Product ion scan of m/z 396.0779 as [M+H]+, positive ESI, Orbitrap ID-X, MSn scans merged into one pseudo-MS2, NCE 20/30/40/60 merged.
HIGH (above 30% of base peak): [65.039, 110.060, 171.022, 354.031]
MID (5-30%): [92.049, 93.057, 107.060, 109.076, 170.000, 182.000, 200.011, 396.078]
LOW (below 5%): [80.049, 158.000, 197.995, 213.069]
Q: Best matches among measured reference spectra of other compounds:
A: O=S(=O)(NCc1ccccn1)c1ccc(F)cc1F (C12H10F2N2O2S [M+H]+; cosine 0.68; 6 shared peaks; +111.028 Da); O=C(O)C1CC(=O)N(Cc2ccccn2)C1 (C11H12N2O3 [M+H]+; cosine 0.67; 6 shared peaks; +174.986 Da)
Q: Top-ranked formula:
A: C17H18ClN3O4S
Q: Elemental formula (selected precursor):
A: C17H19ClN3O4S+
Q: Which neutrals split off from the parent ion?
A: C3H6 (propene) to 354.031
Q: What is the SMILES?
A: S(=O)(=O)(c1cc2c(cc1Cl)NC(=O)CO2)N(Cc1ccccn1)C(C)C
